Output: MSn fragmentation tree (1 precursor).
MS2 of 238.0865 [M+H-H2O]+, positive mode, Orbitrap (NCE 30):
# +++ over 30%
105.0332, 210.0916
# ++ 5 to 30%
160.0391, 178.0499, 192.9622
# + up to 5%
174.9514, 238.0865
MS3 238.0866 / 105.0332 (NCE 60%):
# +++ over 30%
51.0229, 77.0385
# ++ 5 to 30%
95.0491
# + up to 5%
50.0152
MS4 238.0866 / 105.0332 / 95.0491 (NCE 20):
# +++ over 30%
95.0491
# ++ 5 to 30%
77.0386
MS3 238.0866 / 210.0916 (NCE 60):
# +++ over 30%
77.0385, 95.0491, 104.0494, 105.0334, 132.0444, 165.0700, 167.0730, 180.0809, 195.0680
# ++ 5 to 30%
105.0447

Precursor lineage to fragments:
C15H12NO2+, minus C8H7NO gives C7H5O+
C15H12NO2+, minus CO gives C14H12NO+
State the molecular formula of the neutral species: C15H13NO3. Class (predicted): Benzenoids > Benzene and substituted derivatives > Benzophenones. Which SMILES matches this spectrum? Nc1c(CC(=O)O)cccc1C(=O)c1ccccc1. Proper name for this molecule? Amfenac.
